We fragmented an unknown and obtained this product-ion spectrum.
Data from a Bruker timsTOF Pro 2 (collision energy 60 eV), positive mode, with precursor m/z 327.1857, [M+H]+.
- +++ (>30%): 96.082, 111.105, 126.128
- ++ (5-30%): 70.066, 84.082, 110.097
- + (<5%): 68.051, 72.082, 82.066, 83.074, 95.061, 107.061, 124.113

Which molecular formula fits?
C15H26N4O2S
Structure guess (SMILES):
CN(C(C)(C)CN1CCCC1)S(=O)(=O)c1cnc2n1CCC2
